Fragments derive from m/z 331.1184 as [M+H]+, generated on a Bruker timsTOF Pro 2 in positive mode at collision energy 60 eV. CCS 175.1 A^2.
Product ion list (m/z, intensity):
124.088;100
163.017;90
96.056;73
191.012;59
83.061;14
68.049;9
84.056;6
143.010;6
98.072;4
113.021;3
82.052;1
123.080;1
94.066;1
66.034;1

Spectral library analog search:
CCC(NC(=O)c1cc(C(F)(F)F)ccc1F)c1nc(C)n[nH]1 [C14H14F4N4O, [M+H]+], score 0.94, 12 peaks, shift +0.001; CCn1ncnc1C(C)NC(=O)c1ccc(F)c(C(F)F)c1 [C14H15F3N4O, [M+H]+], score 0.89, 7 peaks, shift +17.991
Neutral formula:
C14H14F4N4O
Which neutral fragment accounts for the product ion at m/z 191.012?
C6H12N4
Elucidated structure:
CCC(NC(=O)c1cccc(C(F)(F)F)c1F)c1nc(C)n[nH]1
